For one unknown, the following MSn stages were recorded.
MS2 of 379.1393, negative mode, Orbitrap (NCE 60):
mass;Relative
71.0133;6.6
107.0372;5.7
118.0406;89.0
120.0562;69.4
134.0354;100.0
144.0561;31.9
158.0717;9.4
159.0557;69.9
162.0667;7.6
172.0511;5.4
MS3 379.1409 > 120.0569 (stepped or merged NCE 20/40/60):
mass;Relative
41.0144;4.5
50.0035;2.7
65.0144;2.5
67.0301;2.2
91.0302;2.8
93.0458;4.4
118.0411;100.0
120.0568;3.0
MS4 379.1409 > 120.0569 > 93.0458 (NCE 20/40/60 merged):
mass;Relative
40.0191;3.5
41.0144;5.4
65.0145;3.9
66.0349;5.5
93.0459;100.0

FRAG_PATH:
C20H19N4O4- -(C14H13NO4)-> C6H6N3- -(CHN)-> C5H5N2-
Question: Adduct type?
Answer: [M-H]-
Question: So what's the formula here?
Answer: C20H20N4O4
Question: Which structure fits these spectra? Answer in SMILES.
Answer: COc1ccccc1N1CC(C(=O)N2CCC(=O)Nc3ccncc32)CC1=O
